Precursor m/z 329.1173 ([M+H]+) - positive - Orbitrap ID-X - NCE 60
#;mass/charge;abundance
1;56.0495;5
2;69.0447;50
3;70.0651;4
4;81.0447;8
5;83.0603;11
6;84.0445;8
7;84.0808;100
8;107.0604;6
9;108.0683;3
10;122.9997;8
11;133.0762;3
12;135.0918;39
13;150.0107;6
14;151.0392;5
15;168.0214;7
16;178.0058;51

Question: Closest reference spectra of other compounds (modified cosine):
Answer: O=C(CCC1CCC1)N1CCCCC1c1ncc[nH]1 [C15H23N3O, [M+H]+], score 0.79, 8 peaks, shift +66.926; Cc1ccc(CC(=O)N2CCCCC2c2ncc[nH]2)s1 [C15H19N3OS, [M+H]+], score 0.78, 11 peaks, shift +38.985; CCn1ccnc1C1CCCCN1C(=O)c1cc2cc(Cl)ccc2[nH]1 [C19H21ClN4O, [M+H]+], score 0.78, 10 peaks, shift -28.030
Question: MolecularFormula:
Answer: C17H17ClN4O
Question: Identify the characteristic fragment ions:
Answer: 84.0808 = tetrahydropyridinium (piperidine type)
Question: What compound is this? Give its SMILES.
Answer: N1(C(=O)c2cc3cc(Cl)ccc3[nH]2)CCCCC1c1ncc[nH]1
Question: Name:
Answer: 5-chloro-2-[2-(1H-imidazol-2-yl)piperidine-1-carbonyl]-1H-indole
